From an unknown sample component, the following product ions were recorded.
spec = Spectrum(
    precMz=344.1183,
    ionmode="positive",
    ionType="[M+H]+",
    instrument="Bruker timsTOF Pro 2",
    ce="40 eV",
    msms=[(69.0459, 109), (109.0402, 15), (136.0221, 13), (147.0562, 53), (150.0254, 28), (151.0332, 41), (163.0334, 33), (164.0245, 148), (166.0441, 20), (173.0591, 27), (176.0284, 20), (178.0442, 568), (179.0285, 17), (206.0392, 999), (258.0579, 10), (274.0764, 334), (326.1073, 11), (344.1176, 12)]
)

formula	C16H17N5O2S
smiles	CCCC(=O)Nc1nc2ccc(NC(=O)Cn3ccnc3)cc2s1
